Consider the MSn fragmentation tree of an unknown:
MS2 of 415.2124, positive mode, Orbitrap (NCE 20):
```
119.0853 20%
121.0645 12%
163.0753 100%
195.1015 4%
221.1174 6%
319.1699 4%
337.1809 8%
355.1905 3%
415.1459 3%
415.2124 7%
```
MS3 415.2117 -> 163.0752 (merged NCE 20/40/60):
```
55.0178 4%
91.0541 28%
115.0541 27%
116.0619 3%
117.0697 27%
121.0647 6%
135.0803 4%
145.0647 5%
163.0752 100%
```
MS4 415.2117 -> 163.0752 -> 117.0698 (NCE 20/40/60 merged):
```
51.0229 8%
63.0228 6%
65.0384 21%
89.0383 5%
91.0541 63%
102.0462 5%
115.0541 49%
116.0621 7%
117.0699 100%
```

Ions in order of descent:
C24H31O6+ -(C14H20O4)-> C10H11O2+ -(CH2O2)-> C9H9+
{"adduct": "[M+H]+", "formula": "C24H30O6", "smiles": "COC(=O)C1CC2=CC(=O)CCC2(C)C23OC2CC2(C)C(CCC24CCC(=O)O4)C13", "name": "Eplerenone"}
